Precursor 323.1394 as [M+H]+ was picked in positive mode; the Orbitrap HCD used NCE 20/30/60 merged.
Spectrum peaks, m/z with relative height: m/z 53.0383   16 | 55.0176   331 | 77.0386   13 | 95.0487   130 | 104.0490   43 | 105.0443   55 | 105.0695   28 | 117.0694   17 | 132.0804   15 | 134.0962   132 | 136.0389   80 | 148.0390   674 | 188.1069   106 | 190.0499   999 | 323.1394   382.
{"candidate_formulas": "C12H23F4O3P (+0.1 ppm), C12H18N8OS (-0.9 ppm), C19H18N2O3 (+1.2 ppm), C12H24ClN4O2P (-1.3 ppm), C7H18F4N8S (+3.1 ppm); 24 CHNOPSFCl formulas within 5 ppm", "formula": "C19H18N2O3", "precursor_ion": "C19H19N2O3+", "fragments": "190.0499 C10H8NO3+, 148.0390 C8H6NO2+, 55.0176 C3H3O+", "groups": "amide; benzene ring", "smiles": "C1c2ccccc2CCN1C(=O)CCn1c(=O)oc2ccccc21"}
